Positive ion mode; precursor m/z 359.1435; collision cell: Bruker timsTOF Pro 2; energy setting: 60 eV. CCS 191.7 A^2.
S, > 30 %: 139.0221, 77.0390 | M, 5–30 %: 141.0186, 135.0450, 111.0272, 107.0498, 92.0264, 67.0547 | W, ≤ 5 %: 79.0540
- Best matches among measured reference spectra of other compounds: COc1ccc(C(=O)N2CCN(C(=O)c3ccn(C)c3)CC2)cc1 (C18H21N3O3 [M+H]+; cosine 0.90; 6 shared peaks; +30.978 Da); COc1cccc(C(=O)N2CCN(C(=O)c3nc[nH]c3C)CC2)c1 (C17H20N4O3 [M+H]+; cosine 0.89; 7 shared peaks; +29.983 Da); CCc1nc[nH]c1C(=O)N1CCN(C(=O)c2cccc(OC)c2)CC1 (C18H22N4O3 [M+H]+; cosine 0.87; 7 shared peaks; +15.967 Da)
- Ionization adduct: [M+H]+
- What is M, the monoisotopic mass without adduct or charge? 358.1351
- State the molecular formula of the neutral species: C19H22N2O3S
- Elemental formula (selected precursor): C19H23N2O3S+
- Assigned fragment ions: 139.0221 C7H7OS+; 107.0498 C7H7O+; 77.0390 C6H5+
- Seeing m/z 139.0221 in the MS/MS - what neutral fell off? C12H16N2O2
- Which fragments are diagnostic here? 135.0450 = methylenedioxybenzyl or methoxybenzoyl, 77.0390 = phenyl
- double_bond_equivalents: 10
- Structure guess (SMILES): C1CN(C(=O)c2cc(C)c(C)s2)CCN1C(=O)c1cccc(OC)c1
